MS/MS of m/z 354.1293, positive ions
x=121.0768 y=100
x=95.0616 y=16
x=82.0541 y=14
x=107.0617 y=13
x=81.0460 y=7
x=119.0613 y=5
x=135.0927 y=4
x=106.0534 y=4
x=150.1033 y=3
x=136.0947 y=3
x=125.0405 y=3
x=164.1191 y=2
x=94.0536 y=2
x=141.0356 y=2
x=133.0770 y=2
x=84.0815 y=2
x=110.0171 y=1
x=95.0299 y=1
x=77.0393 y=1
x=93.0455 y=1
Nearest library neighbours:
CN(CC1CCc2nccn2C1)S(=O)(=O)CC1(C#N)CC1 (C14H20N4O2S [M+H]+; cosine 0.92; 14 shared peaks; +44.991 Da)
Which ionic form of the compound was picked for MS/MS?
[M+H]+
Which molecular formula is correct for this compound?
C16H20FN3O3S
What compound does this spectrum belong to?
3-fluoro-N-({5H,6H,7H,8H-imidazo[1,2-a]pyridin-6-yl}methyl)-4-methoxy-N-methylbenzene-1-sulfonamide
Structural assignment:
COc1ccc(S(=O)(=O)N(C)CC2CCc3nccn3C2)cc1F
Instrument:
Bruker timsTOF Pro 2
CE:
60 eV
Collision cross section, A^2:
179.8
